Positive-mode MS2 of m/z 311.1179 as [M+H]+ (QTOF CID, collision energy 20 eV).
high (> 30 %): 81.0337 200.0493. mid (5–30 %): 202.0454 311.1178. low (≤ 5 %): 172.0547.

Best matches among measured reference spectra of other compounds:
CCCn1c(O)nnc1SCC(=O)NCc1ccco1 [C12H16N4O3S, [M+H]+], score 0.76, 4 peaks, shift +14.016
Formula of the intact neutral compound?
C13H18N4O3S
Peak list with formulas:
200.0493 C7H10N3O2S+; 81.0337 C5H5O+
Can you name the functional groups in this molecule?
amide; methoxy; thioether; furan
SMILES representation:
COCCn1cnnc1SCC(=O)N(C)Cc1ccco1
